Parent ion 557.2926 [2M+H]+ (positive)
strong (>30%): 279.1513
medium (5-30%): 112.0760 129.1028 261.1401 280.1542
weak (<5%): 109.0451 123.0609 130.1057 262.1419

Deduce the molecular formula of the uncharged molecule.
C15H19FN2O2
Peak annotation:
261.1401 C15H18FN2O+, 129.1028 C6H13N2O+, 112.0760 C6H10NO+
What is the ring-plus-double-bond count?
7
Groups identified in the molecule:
amide, lactam, benzene ring, aryl fluoride
Translate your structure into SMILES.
CC1(CNC(=O)CCc2ccc(F)cc2)CCC(=O)N1
MS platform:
Bruker timsTOF Pro 2
Which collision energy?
20/40/60 eV combined
Collision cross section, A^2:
224.6
